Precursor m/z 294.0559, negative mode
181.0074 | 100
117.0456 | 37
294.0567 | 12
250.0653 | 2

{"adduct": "[M-H]-", "formula": "C12H13N3O4S", "groups": "carboxylic acid, nitrile, sulfonamide, pyridine, pyrrolidine", "smiles": "Cc1ncc(S(=O)(=O)N2CCCC2C(=O)O)cc1C#N", "instrument": "Bruker timsTOF Pro 2", "collision_energy": "20 eV", "ccs": "162.6"}
